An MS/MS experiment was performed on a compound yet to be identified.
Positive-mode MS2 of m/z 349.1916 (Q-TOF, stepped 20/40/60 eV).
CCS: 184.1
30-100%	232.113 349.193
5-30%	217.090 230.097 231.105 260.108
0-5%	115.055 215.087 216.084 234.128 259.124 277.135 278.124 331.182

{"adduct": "[M+H]+", "formula": "C22H24N2O2", "smiles": "Cc1nc2ccccc2c(-c2ccccc2)c1CC(=O)NC(C)CCO"}
